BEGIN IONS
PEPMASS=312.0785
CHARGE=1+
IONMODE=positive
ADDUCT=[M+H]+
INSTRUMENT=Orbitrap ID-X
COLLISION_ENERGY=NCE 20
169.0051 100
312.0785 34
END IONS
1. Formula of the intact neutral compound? C18H14ClNO2
2. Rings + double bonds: 12
3. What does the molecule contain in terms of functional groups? amide; methoxy; benzene ring; aryl chloride
4. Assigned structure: COc1ccc(Cl)cc1C(=O)Nc1ccc2ccccc2c1
